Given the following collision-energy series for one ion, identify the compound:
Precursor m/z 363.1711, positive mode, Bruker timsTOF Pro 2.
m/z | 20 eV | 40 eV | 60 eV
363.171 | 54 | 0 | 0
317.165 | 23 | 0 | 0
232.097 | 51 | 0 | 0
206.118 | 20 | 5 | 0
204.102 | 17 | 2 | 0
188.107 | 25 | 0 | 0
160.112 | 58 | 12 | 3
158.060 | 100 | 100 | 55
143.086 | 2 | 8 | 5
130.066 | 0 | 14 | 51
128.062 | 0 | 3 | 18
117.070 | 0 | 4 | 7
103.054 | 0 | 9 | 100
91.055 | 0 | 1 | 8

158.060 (C10H8NO+) is most intense at low collision energy but is overtaken by 103.054 (C8H7+) at high collision energy.
Precursor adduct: [M+H]+
What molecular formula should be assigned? C22H22N2O3
Suggested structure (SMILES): Cc1ccc2cc(C(=O)N3CCC(C(=O)O)(c4ccccc4)CC3)[nH]c2c1
